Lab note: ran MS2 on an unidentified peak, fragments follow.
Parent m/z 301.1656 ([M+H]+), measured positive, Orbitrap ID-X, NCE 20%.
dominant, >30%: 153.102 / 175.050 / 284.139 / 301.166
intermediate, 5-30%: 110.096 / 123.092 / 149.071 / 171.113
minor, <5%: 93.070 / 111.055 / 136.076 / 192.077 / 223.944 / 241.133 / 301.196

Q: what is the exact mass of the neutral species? 300.1586
Note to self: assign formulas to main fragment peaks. 284.139 C16H18N3O2+; 175.050 C9H7N2O2+; 153.102 C8H13N2O+; 149.071 C8H9N2O+; 110.096 C7H12N+
Can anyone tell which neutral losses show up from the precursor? H3N (ammonia) to 284.139
Write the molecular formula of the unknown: C16H20N4O2
What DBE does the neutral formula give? 9
What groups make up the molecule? amide, primary amine, pyrrolidine, furan, pyrazole
Candidate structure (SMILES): Cn1cc(-c2ccoc2C(=O)N2CC3CCCC3(N)C2)cn1
